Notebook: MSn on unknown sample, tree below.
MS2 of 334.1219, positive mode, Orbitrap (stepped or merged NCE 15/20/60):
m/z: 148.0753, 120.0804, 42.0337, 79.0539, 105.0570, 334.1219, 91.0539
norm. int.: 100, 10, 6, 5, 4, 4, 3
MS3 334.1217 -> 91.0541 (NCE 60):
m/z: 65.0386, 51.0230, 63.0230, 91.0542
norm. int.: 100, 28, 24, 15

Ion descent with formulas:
C16H20N3O3S+ -(C9H13N3O3S)-> C7H7+
{"adduct": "[M+H]+", "formula": "C16H19N3O3S", "smiles": "CCOC(=O)c1sc(NC(=O)c2ccc(N(C)C)cc2)nc1C"}
